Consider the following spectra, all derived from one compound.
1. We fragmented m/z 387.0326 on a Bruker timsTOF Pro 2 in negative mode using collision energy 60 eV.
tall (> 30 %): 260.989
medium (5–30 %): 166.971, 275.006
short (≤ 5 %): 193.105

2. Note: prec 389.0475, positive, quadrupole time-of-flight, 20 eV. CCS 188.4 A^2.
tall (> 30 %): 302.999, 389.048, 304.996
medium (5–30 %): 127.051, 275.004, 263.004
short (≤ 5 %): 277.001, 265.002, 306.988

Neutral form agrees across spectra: 388.0399 from 387.0326 as [M-H]-; 388.0402 from 389.0475 as [M+H]+.
What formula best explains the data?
C17H13ClN4O3S
Assigned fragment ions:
from the [M-H]- precursor, 275.006 C13H8ClN2OS-, 260.989 C12H6ClN2OS-
Tentative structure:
O=C(COc1ncnc2scc(-c3ccc(Cl)cc3)c12)N1CCNC1=O
What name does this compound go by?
1-(2-{[5-(4-chlorophenyl)thieno[2,3-d]pyrimidin-4-yl]oxy}acetyl)imidazolidin-2-one
